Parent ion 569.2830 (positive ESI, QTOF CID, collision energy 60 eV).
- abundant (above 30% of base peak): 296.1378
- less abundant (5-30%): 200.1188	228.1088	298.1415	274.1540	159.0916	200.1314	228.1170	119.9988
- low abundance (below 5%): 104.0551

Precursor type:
[2M+Na]+
Exact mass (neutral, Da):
273.1477
What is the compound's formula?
C15H19N3O2
Groups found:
amide, benzene ring, pyrazole
What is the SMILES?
CCOCC(=O)Nc1cc(-c2cccc(C)c2C)n[nH]1
